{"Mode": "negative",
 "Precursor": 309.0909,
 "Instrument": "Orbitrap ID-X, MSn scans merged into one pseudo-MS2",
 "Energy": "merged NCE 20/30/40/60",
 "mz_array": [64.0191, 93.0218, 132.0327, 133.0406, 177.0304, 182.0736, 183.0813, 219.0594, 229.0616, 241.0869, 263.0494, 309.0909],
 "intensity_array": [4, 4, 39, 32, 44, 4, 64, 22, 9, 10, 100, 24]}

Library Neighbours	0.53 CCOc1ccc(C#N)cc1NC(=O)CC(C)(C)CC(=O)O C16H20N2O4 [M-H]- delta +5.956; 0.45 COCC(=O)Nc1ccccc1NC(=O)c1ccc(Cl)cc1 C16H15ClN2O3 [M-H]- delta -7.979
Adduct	[M-H]-
Neutral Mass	310.0987
Formula	C14H18N2O4S
Fragments	263.0494 C12H11N2O3S-, 219.0594 C11H11N2OS-, 177.0304 C8H5N2O3-, 133.0406 C7H5N2O-, 132.0327 C7H4N2O-
Smiles	O=C(CNC(=O)c1ccnc(OC2CCSC2)c1)OCC
